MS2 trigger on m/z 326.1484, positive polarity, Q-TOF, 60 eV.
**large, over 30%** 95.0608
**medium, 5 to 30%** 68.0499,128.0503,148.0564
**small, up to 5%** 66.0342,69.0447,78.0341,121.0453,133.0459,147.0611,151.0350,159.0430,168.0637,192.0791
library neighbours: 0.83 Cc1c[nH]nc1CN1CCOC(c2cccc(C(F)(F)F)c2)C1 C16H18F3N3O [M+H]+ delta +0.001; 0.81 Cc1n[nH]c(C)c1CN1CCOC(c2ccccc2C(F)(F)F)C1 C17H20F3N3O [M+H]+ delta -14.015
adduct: [M+H]+
formula: C16H18F3N3O
fragments: 95.0608 C5H7N2+, 68.0499 C4H6N+
smiles: Cc1c[nH]nc1CN1CCOC(c2ccccc2C(F)(F)F)C1
